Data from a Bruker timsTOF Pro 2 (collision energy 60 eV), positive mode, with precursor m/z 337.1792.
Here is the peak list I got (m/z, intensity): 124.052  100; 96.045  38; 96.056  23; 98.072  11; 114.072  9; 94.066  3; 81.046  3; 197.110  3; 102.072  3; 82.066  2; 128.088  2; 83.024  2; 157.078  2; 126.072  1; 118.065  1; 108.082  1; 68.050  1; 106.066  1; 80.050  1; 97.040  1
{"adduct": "[M+H]+", "formula": "C15H21FN6O2", "smiles": "Cc1cc(CN2CC(F)CC2CNC(=O)Nc2ccn(C)n2)on1"}
